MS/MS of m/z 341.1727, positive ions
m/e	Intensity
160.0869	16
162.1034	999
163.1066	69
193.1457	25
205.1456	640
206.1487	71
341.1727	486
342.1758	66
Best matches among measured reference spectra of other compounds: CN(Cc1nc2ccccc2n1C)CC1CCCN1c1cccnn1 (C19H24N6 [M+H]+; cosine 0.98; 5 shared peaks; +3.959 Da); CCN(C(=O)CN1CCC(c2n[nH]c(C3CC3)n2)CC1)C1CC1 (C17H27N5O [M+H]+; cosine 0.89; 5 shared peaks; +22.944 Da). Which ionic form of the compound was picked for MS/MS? [M+H]+. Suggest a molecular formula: C17H20N6O2. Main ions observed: 205.1456 C11H17N4+; 162.1034 C9H12N3+. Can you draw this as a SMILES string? c1ccnnc1N1CCCC(N(C)Cc2nc(-c3ccoc3)no2)C1. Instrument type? Bruker timsTOF Pro 2. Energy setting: 20 eV. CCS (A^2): 175.3.
